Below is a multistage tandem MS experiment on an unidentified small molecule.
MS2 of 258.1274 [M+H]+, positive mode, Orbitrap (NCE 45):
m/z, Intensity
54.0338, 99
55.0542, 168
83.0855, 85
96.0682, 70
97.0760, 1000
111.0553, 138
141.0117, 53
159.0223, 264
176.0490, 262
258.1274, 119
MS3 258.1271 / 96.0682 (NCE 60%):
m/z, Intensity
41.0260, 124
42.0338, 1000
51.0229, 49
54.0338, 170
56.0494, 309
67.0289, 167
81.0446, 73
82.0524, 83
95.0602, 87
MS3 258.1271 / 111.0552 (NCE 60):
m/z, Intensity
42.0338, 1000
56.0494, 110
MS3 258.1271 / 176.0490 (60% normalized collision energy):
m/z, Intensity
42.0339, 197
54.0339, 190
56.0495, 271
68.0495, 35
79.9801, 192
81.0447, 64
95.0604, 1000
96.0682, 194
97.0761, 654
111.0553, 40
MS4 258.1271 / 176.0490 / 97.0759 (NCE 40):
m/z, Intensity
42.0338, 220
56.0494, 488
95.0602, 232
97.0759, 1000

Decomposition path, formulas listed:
C11H20N3O2S+, minus C6H12NO2S gives C5H8N2+
C11H20N3O2S+, minus C6H10 gives C5H10N3O2S+, minus HNO2S gives C5H9N2+
What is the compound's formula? C11H19N3O2S
Assigned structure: Cc1n[nH]c(C)c1S(=O)(=O)NCC1CCCC1
